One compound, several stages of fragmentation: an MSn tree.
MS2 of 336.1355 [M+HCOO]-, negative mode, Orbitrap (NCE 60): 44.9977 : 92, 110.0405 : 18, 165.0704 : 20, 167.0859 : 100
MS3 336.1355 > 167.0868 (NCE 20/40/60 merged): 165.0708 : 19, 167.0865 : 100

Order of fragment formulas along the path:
C19H18N3O3- -(C6H7N3O3)-> C13H11-
Molecular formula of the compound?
C18H17N3O
Resolved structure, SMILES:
Cn1cc(NC(=O)C(c2ccccc2)c2ccccc2)cn1
